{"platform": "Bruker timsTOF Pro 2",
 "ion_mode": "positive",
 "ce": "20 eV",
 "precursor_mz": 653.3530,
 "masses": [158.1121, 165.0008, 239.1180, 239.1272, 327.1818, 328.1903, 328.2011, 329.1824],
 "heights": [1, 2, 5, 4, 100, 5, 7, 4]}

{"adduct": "[2M+H]+", "neutral_mass": "326.1743", "formula": "C18H22N4O2", "smiles": "CCNC(=O)NCc1ccc(NC(=O)CCc2cccnc2)cc1"}
